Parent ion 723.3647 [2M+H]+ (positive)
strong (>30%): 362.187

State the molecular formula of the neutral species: C22H23N3O2
Peak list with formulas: 362.187 C22H24N3O2+
What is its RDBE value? 13
Instrument: Bruker timsTOF Pro 2
Which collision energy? 40 eV
CCS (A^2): 284.2
